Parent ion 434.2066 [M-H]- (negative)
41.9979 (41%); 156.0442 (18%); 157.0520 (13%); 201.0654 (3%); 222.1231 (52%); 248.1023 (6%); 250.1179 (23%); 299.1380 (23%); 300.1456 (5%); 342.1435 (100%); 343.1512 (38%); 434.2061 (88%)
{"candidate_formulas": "C14H30F4N7O2P (+0.9 ppm), C19H38N3O2PS2 (-1.0 ppm), C18H29ClF3N7 (+3.1 ppm), C25H29N3O4 (-4.4 ppm); 55 CHNOPSFCl formulas within 5 ppm", "formula": "C25H29N3O4", "precursor_ion": "C25H28N3O4-", "groups": "lactam; urea; benzene ring", "smiles": "CC(C)OCCCN1CC2=C(C1=O)C(c1ccc(OCc3ccccc3)cc1)NC(=O)N2", "instrument": "Orbitrap ID-X", "collision_energy": "stepped or merged NCE 20/30/60"}
